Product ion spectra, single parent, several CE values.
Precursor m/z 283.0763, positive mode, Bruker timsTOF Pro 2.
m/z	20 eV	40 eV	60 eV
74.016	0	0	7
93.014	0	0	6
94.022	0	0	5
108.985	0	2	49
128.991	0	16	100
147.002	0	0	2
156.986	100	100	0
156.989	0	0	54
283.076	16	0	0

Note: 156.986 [C7H3ClFO+] is the top peak at low CE, replaced by 128.991 [C6H3ClF+] once the energy is high.
Question: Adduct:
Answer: [M+H]+
Question: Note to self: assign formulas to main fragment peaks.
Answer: 156.986 C7H3ClFO+, 128.991 C6H3ClF+
Question: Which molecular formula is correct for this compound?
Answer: C12H12ClFN4O
Question: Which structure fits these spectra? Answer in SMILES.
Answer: [nH]1c(NC(=O)c2c(F)cccc2Cl)nnc1C(C)C
